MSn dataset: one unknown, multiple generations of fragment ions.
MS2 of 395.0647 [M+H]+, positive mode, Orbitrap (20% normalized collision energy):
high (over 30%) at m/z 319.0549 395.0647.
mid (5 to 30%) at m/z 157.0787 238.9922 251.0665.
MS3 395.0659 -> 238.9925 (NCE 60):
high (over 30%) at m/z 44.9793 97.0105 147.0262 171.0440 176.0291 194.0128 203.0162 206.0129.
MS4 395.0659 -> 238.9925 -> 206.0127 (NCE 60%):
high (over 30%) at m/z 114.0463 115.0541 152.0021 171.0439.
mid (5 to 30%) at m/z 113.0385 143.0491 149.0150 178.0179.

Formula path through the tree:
C18H20ClN2O2S2+ -(C7H12N2S)-> C11H8ClO2S+ -(HS)-> C11H7ClO2+
Formula: C18H19ClN2O2S2
Smiles: C1(=S)NC(C)(C)CC2(CC(c3cccs3)c3cc(Cl)c(O)cc3O2)N1
